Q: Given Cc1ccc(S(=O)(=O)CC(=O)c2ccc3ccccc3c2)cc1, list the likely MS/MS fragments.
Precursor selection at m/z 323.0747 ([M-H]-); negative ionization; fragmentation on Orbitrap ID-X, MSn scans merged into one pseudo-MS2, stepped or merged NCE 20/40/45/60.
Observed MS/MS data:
323.0746 999
107.0501 999
195.0117 440
169.0654 63
155.0166 58
241.1015 53
63.9619 49
60.9753 42
106.0425 34
229.1005 33
103.9575 26
92.0267 24
